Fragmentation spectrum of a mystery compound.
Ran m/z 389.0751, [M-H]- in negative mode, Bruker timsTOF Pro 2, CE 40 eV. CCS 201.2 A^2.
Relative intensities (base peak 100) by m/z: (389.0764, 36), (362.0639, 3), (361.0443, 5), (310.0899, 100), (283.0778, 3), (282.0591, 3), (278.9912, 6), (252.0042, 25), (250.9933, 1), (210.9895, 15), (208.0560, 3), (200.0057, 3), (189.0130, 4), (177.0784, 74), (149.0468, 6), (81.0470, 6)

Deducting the [M-H]- adduct from the precursor gives 389.0751 + 1.0073 = 390.0824 Da.
Of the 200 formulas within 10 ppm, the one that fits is C17H18N4O3S2 (+0.9 ppm, RDBE 11).
Given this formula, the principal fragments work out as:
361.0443 C15H13N4O3S2-, loss of ethylene (C2H4)
310.0899 C16H14N4OS-, loss of CH3O2S
278.9912 C11H7N2O3S2-, loss of C6H10N2
252.0042 C10H8N2O2S2-, loss of C7H9N2O
81.0470 C4H5N2-, loss of C13H12N2O3S2
Fragment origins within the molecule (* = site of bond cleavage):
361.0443 *n1nc(C)cc1C(=O)Nc1nc(-c2ccc(S(C)(=O)=O)cc2)cs1
310.0899 *c1ccc(-c2csc(NC(=O)c3cc(C)nn3CC)n2)cc1
278.9912 *C(=O)Nc1nc(-c2ccc(S(C)(=O)=O)cc2)cs1
252.0042 *Nc1nc(-c2ccc(S(C)(=O)=O)cc2)cs1
Note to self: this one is CCn1nc(C)cc1C(=O)Nc1nc(-c2ccc(S(C)(=O)=O)cc2)cs1, C17H18N4O3S2.
